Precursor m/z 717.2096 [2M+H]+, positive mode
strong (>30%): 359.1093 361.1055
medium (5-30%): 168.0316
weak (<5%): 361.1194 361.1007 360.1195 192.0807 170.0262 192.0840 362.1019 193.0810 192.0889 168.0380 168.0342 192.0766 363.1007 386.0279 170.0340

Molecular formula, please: C18H16ClFN4O. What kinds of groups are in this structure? amide, aniline nitrogen, benzene ring, pyrrolidine, imidazole, aryl fluoride, aryl chloride. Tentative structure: O=C(Nc1nc2c(Cl)cccc2[nH]1)C1CCN(c2ccccc2F)C1. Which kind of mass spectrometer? Bruker timsTOF Pro 2. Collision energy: 40 eV. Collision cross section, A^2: 233.7.
